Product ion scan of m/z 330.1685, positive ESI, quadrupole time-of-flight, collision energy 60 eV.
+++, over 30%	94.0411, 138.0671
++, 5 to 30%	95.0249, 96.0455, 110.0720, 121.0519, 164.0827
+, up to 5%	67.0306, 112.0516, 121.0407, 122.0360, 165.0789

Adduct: [M+H]+
Formula: C15H19N7O2
Smiles: CCOc1ccnc(N2CCN(C(=O)c3nccnc3N)CC2)n1
